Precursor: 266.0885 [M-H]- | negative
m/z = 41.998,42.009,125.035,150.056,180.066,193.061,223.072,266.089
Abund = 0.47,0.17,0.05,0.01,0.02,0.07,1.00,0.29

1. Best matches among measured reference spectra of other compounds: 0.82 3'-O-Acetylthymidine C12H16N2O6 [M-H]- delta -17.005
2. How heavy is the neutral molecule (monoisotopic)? 267.0968
3. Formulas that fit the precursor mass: C12H20Cl2FN (+0.3 ppm), C10H21NO3S2 (-1.9 ppm), C8H15F2N5OS (-2.8 ppm), C9H16F2N3O2P (+3.6 ppm), C10H13N5O4 (-3.7 ppm); 9 CHNOPSFCl formulas within 5 ppm
4. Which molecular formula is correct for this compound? C10H13N5O4
5. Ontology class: Pyrimidine 2,3-dideoxyribonucleosides
6. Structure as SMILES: Cc1cn(C2CC(N=[N+]=[N-])C(CO)O2)c(=O)[nH]c1=O
7. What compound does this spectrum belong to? zidovudine [azt]
8. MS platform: Orbitrap ID-X
9. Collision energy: NCE 15%
